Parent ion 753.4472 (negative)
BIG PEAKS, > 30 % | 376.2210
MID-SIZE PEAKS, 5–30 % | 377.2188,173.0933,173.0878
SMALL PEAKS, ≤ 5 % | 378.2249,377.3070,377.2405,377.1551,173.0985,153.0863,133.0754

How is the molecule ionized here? [2M-H]-
Based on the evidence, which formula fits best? C21H29F2N3O
What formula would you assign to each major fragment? 376.2210 C21H28F2N3O-, 173.0878 C8H11F2N2-, 133.0754 C8H9N2-
Best-matching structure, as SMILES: CC(C)Cn1cc(C(F)F)c(C(=O)Nc2c(C(C)C)cccc2C(C)C)n1
Identify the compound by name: N-[2,6-bis(propan-2-yl)phenyl]-4-(difluoromethyl)-1-(2-methylpropyl)-1H-pyrazole-3-carboxamide
Instrument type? Bruker timsTOF Pro 2
Collision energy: 60 eV
CCS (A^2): 265.9
